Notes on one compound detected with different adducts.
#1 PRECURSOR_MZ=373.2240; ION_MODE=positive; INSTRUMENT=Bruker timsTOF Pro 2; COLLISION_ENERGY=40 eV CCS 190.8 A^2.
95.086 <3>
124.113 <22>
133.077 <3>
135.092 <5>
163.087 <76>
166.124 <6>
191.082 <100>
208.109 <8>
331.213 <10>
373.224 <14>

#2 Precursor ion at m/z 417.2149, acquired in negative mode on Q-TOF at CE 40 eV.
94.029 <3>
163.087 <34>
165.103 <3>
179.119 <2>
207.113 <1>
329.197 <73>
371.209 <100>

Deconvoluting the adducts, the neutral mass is 372.2167 from 373.2240 as [M+H]+, 372.2167 from 417.2149 as [M+HCOO]-.
Formula: C20H28N4O3
Fragments: from the [M+HCOO]- precursor, 371.209 C20H27N4O3-, 329.197 C18H25N4O2-, 163.087 C9H11N2O-
Smiles: CC(=O)N1CC2CCCC(NC(=O)c3cncc(N4CCOCC4)c3)C2C1
